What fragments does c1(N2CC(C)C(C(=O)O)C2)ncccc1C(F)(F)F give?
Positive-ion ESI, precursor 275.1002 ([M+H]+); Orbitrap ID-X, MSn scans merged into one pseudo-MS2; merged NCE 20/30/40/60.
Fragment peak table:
* 237.0834 1.000 C12H11F2N2O+
* 67.0541 0.391 C5H7+
* 275.1001 0.262 C12H14F3N2O2+
* 257.0895 0.239 C12H12F3N2O+
* 217.0772 0.083 C12H10FN2O+
* 65.0385 0.080 C5H5+
* 229.0947 0.072 C11H12F3N2+
* 239.0790 0.067 C12H10F3N2+
